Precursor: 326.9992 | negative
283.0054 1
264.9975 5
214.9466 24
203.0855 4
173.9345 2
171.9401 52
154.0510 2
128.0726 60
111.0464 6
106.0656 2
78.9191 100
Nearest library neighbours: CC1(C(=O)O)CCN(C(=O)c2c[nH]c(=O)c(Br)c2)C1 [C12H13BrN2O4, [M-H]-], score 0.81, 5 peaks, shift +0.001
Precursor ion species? [M-H]-
Which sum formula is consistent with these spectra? C12H13BrN2O4
Fragment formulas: 214.9466 C6H4BrN2O2-, 128.0726 C6H10NO2-, 78.9191 Br-
Structure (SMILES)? O=c1[nH]cc(C(=O)NC2(C(=O)O)CCCC2)cc1Br
MS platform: Bruker timsTOF Pro 2
Energy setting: 40 eV
CCS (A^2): 165.4
